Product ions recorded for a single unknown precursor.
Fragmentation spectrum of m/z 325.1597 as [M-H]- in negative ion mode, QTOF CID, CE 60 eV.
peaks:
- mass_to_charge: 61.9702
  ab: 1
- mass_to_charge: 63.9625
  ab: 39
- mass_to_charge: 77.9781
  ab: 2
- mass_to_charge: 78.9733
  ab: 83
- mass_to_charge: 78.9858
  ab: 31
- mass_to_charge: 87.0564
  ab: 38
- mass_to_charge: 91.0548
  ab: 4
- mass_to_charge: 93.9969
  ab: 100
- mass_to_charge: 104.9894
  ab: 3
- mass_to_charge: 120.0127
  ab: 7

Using [M-H]-, the arithmetic 325.1597 + 1.0073 gives 326.1670 Da for M.
Elemental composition C16H26N2O3S (+1.7 ppm, RDBE 5), picked from 38 formulas within 10 ppm.
Top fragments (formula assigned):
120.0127 C3H6NO2S-, loss of C13H19NO
93.9969 CH4NO2S-, loss of C15H21NO
91.0548 C7H7-, loss of C9H18N2O3S
87.0564 C3H7N2O-, loss of C13H18O2S
78.9858 CH3O2S-, loss of C15H22N2O
78.9733 HNO2S-, loss of C16H24NO
63.9625 O2S-, loss of C16H25N2O
Formula C16H26N2O3S - structure Cc1ccccc1C(CC(C)C)NC(=O)C(C)NS(C)(=O)=O.
